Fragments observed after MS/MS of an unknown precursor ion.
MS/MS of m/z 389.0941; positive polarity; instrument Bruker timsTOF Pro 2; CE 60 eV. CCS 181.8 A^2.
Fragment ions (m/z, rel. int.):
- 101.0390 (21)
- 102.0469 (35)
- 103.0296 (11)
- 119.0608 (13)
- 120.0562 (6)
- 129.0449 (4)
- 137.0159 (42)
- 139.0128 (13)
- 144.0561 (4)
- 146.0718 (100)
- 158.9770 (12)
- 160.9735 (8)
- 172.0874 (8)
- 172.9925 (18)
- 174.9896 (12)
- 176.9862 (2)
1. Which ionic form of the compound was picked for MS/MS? [M+H]+
2. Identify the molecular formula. C19H18Cl2N4O
3. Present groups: amide; aniline nitrogen; nitrile; benzene ring; pyridine; piperazine; aryl chloride
4. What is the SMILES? c1(C#N)ccnc(N2CCN(C(=O)CCc3cccc(Cl)c3Cl)CC2)c1
